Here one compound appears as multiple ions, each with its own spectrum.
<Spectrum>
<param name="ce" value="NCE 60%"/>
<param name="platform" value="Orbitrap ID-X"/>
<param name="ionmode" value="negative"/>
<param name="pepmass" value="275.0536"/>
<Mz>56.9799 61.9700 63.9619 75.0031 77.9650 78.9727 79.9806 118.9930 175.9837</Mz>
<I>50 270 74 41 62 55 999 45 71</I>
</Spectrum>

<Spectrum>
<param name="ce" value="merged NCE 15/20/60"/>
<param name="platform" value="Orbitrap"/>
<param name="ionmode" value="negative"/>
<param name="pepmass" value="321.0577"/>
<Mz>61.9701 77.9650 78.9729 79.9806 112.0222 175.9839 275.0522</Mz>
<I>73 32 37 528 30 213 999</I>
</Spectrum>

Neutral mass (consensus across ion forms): 276.0609 from 275.0536 as [M-H]-; 276.0595 from 321.0577 as [M+HCOO]-
{"formula": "C10H16N2O3S2", "fragments": "from the [M-H]- precursor, 175.9837 C5H6NO2S2-, 79.9806 H2NO2S-, 77.9650 NO2S-, 63.9619 O2S-, 61.9700 NOS-", "smiles": "CCC(C)NC(=O)c1cc(S(N)(=O)=O)c(C)s1"}
